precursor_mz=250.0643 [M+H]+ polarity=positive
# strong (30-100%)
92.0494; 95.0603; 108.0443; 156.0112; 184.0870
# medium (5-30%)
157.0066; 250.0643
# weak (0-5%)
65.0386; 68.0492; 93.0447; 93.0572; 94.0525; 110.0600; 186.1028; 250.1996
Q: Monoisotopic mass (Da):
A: 249.0572
Q: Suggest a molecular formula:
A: C11H11N3O2S
Q: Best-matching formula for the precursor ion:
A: C11H12N3O2S+
Q: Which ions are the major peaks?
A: 156.0112 C6H6NO2S+; 95.0603 C5H7N2+; 92.0494 C6H6N+
Q: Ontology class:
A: Benzenesulfonamides
Q: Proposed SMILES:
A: Nc1ccc(S(=O)(=O)Nc2ccccn2)cc1
Q: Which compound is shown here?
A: sulfapyridine
Q: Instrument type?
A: Orbitrap ID-X
Q: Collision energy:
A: NCE 30
